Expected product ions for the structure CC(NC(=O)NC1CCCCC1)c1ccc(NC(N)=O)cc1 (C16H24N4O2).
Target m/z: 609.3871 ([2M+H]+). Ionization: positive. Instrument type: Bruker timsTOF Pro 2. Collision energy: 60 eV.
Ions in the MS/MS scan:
BEGIN PEAKS
m/z:86.0605 intensity:17
m/z:100.1148 intensity:3
m/z:117.0676 intensity:3
m/z:117.0714 intensity:6
m/z:120.0812 intensity:90
m/z:128.1079 intensity:27
m/z:143.1165 intensity:3
m/z:145.0640 intensity:5
m/z:163.0872 intensity:100
END PEAKS
Collision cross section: 247.4
